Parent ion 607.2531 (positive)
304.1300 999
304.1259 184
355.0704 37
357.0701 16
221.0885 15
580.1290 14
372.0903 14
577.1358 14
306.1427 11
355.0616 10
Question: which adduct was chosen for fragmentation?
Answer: [2M+H]+
Question: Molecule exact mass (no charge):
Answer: 303.1219
Question: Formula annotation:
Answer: C15H17N3O4
Question: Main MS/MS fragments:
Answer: 304.1300 C15H18N3O4+
Question: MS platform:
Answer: Bruker timsTOF Pro 2
Question: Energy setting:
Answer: 20 eV
Question: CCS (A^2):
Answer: 231.5
